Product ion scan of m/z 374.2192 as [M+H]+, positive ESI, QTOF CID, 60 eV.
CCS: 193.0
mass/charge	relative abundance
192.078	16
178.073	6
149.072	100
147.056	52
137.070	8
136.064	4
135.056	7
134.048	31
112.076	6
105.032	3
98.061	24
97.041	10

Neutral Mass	373.2114
Precursor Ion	C19H28N5O3+
Fragments	192.078 C9H10N3O2+; 149.072 C8H9N2O+; 147.056 C8H7N2O+; 135.056 C7H7N2O+; 112.076 C6H10NO+; 98.061 C5H8NO+; 97.041 C4H5N2O+
Formula	C19H27N5O3
Rdbe	9
Groups	amide, phenol, urea, piperidine, pyrrolidine
Smiles	O=C(N1CCCC1)N1CCC(C(=O)N2CCCC2c2ccc(O)nn2)CC1
